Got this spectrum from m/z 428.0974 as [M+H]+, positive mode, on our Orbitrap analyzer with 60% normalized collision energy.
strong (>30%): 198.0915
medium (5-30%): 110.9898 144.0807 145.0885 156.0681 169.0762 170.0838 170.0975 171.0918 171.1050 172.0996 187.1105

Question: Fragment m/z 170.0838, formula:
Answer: C11H10N2+
Question: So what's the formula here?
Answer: C21H22BrN3O2
Question: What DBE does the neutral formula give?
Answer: 12
Question: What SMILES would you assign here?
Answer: Cc1cc(Br)cc(C)c1OCC(=O)NN=Cc1c(C)n(C)c2ccccc12
Question: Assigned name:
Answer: 2-(4-bromo-2,6-dimethylphenoxy)-N'-[(E)-(1,2-dimethyl-1H-indol-3-yl)methylidene]acetohydrazide
